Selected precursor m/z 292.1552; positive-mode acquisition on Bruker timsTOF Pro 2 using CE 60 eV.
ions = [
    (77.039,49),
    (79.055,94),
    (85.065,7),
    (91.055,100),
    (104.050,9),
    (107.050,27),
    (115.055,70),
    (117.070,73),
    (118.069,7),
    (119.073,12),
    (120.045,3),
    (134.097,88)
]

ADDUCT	[M+H]+
NEUTRAL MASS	291.1471
PRECURSOR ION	C16H22NO4+
FRAGMENTS	134.097 C9H12N+; 117.070 C9H9+; 115.055 C9H7+; 91.055 C7H7+; 79.055 C6H7+
FORMULA	C16H21NO4
RDBE	7
SMILES	CCC(NC(=O)C1CCCOC1)(C(=O)O)c1ccccc1
